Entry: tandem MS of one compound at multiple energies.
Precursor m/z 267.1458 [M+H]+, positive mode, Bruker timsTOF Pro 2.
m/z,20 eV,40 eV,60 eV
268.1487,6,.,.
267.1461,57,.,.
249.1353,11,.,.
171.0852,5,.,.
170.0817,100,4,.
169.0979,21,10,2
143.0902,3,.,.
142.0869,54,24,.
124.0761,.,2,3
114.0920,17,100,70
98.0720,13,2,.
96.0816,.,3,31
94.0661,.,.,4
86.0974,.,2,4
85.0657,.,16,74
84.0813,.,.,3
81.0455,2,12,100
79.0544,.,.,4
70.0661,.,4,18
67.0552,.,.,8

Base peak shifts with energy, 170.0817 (C8H12NO3+) first, then 81.0455 (C4H5N2+) at the top of the ramp.
{"formula": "C12H18N4O3", "smiles": "O=C(CN1CCCCC(O)C1=O)NCc1ncc[nH]1"}
